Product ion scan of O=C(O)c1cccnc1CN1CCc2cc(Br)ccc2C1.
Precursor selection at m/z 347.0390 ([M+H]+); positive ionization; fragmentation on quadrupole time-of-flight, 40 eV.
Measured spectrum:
347.0387  7 <C16H16BrN2O2+>
224.0074  100 <C10H11BrN+>
211.0012  7 <C9H10BrN+>
209.9913  6 <C9H9BrN+>
182.9807  7 <C8H8Br+>
165.0667  43 <C8H9N2O2+>
147.0556  48 <C8H7N2O+>
136.0400  52 <C7H6NO2+>
121.0763  29 <C7H9N2+>
120.0448  8 <C7H6NO+>
118.0776  16 <C9H10+>
116.0626  8 <C9H8+>
108.0447  6 <C6H6NO+>
93.0583  6 <C6H7N+>
92.0499  13 <C6H6N+>
Collision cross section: 172.4
